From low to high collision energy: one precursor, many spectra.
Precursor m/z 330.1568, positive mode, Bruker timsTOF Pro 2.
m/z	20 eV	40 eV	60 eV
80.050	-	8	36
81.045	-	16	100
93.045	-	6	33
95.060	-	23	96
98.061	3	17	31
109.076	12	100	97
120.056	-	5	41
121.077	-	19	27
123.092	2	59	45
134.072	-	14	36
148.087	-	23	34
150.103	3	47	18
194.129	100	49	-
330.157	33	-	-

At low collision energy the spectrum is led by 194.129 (C10H16N3O+); at high energy, 81.045 (C4H5N2+) takes over.
1. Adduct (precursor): [M+H]+
2. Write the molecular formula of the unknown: C16H19N5O3
3. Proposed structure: CCn1cc(C2CN(Cc3nc(-c4ccoc4)no3)CCO2)cn1
